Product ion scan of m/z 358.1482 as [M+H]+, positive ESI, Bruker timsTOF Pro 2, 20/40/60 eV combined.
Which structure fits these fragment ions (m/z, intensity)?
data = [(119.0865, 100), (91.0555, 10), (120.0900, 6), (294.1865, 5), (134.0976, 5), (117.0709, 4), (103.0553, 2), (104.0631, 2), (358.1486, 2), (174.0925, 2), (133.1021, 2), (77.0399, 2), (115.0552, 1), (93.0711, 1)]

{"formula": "C20H23NO3S", "diagnostic_ions": "91.0555 = benzyl/tropylium", "smiles": "Cc1ccc(C)c(CS(=O)(=O)CC(=O)N2CCc3ccccc3C2)c1", "name": "2-[(2,5-dimethylphenyl)methanesulfonyl]-1-(1,2,3,4-tetrahydroisoquinolin-2-yl)ethan-1-one"}
